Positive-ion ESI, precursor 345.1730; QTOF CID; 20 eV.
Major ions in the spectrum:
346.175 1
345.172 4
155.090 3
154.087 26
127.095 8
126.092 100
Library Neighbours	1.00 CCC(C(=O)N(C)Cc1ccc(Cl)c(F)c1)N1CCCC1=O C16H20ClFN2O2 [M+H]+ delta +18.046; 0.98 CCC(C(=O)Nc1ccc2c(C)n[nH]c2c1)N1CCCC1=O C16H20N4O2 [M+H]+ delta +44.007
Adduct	[M+H]+
Candidate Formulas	C18H21FN4O2 (+2.5 ppm), C12H23F3N4O4 (-4.1 ppm), C10H25FN6O4S (+4.4 ppm), C13H22ClFN8 (+5.0 ppm), C16H20F4N4 (+9.6 ppm); 54 CHNOPSFCl formulas within 10 ppm
Formula	C18H21FN4O2
Groups	amide; lactam; benzene ring; pyrazole; aryl fluoride
Smiles	CCC(C(=O)Nc1ccc(-n2cc(C)cn2)c(F)c1)N1CCCC1=O
